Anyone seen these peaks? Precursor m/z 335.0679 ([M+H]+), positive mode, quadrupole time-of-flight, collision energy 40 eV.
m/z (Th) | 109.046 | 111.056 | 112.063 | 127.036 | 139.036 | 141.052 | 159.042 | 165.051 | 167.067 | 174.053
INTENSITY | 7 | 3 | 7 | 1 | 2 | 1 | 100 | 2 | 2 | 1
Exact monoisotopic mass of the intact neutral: 334.0599
State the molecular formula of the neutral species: C13H13F3N2O3S
Structural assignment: Cc1noc(NS(=O)(=O)Cc2cccc(C(F)(F)F)c2)c1C
